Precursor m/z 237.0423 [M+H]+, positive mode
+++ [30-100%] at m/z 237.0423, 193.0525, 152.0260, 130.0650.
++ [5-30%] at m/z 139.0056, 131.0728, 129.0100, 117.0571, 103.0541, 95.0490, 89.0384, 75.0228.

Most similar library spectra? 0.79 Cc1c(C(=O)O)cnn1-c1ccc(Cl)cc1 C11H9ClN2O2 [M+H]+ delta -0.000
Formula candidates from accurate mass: C11H9ClN2O2 (-1.0 ppm), C8H12O6S (-1.8 ppm), C6H6F2N4O4 (-2.9 ppm), C9H13FO2S2 (+3.9 ppm); 11 CHNOPSFCl formulas within 5 ppm
Provide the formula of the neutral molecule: C11H9ClN2O2
Which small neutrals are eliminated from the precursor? CO2 (carbon dioxide) to 193.0525
functional_groups: carboxylic acid; benzene ring; pyrazole; aryl chloride
What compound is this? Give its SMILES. Cc1c(C(=O)O)cnn1-c1cccc(Cl)c1
Instrument: Orbitrap ID-X, MSn scans merged into one pseudo-MS2
CE: NCE 20/40/45/60 merged
